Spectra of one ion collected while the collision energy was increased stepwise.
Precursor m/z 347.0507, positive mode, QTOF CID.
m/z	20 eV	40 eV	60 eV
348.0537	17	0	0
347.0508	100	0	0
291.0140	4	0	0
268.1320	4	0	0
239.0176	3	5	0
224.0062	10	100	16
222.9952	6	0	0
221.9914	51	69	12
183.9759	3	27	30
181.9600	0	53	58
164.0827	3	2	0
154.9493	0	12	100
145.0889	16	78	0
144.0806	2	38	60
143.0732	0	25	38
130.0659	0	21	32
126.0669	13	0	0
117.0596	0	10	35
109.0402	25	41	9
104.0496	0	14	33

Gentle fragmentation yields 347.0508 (C15H16BrN4O+) as the main ion, while stronger fragmentation makes 154.9493 (C6H4Br+) the main ion.
{"adduct": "[M+H]+", "fragments": "224.0062 C10H11BrN+, 221.9914 C10H9BrN+, 183.9759 C7H7BrN+, 181.9600 C7H5BrN+, 154.9493 C6H4Br+, 145.0889 C10H11N+, 144.0806 C10H10N+, 143.0732 C10H9N+", "formula": "C15H15BrN4O", "smiles": "O=C(NC1CCN(c2ccc(Br)cc2)C1)c1ccnnc1"}
